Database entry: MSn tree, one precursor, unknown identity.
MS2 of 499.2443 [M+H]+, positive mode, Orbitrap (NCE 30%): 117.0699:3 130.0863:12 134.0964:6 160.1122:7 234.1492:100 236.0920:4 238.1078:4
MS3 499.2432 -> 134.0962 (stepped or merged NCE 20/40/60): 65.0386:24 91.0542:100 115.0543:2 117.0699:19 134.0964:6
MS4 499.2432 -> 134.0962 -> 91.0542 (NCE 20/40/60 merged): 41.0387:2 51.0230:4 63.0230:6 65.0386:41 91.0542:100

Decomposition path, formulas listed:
C27H35N2O7+ -(C18H23NO7)-> C9H12N+ -(C2H5N)-> C7H7+
1. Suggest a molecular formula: C27H34N2O7
2. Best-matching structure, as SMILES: CCOC(=O)C(CCc1ccccc1)NC(C)C(=O)N1Cc2cc(OC)c(OC)cc2CC1C(=O)O
3. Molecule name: Moexipril
